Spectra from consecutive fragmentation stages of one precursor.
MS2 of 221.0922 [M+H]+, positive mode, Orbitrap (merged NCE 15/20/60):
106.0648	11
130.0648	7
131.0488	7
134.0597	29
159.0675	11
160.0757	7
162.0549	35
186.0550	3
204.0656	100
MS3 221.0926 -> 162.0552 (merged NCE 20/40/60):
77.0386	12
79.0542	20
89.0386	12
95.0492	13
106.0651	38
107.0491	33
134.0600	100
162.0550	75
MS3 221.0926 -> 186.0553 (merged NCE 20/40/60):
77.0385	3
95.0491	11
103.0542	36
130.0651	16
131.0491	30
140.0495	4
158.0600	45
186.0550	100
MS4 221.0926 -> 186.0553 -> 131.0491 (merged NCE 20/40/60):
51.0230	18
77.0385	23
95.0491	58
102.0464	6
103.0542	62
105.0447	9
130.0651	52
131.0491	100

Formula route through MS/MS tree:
C11H13N2O3+ -(C2H5NO)-> C9H8NO2+
C11H13N2O3+ -(H5NO)-> C11H8NO2+ -(C2HNO)-> C9H7O+
Which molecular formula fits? C11H12N2O3
Chemical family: Indoles and derivatives / Tryptamines and derivatives
Assigned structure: c1(O)ccc2[nH]cc(CC(N)C(=O)O)c2c1
Compound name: 5-hydroxy-L-tryptophan
